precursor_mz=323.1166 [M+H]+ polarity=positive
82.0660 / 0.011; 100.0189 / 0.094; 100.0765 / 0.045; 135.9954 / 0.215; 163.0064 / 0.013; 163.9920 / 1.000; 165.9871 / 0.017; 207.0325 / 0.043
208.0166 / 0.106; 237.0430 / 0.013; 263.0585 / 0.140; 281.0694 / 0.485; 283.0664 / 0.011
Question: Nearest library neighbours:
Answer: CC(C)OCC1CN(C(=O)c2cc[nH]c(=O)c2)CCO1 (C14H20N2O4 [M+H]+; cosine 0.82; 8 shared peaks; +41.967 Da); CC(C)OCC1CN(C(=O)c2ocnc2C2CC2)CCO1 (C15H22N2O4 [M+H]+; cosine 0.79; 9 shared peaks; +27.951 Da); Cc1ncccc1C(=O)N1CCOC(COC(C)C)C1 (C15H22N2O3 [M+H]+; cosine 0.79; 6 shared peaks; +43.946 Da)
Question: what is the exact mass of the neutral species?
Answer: 322.1084
Question: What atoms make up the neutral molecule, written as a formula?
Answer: C16H19ClN2O3
Question: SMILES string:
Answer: CC(C)OCC1CN(C(=O)c2cc(C#N)ccc2Cl)CCO1
Question: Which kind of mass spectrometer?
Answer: Bruker timsTOF Pro 2
Question: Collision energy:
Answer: stepped 20/40/60 eV
